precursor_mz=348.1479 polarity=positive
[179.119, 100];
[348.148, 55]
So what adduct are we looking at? [M+H]+. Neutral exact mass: 347.1401. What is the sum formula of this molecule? C18H22ClN3O2. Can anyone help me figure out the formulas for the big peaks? 179.119 C10H15N2O+. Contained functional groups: amide, tertiary amine, benzene ring, piperidine, aryl chloride. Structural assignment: Cc1c(Cl)cccc1NC(=O)C(C)N1CCC(c2ncco2)CC1. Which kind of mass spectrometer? Bruker timsTOF Pro 2. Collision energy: 20 eV. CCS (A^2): 184.6.
